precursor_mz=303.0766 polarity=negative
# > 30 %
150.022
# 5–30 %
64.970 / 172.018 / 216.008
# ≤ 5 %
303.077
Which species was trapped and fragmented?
[M-H]-
Candidate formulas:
C10H16N4O5S (-0.9 ppm), C11H9FN8O2 (+2.1 ppm), C18H12N2O3 (-3.0 ppm), C9H14FN6O3P (-3.4 ppm); 33 CHNOPSFCl formulas within 5 ppm
Formula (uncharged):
C10H16N4O5S
What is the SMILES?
Cn1nccc1C(NS(=O)(=O)N1CCOCC1)C(=O)O
Instrument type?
Orbitrap ID-X
Which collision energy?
NCE 15%
